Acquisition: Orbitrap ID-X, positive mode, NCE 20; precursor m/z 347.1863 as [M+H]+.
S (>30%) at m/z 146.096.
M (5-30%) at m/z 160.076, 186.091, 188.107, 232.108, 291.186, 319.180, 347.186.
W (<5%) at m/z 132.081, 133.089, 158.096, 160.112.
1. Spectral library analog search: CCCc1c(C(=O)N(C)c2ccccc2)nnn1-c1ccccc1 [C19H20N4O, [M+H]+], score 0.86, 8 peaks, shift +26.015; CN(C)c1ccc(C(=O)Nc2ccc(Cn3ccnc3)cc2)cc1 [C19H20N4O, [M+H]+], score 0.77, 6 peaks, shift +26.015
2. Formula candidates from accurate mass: C11H20F2N10O (+0.2 ppm), C21H22N4O (-1.0 ppm), C12H28ClFN4O4 (+2.1 ppm), C15H27ClF4N2 (-2.5 ppm), C11H28FN4O5P (+2.6 ppm); 22 CHNOPSFCl formulas within 5 ppm
3. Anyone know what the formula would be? C21H22N4O
4. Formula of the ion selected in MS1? C21H23N4O+
5. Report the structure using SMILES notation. CCc1ccc(-n2nnc(C(=O)N3CCCc4ccccc43)c2C)cc1
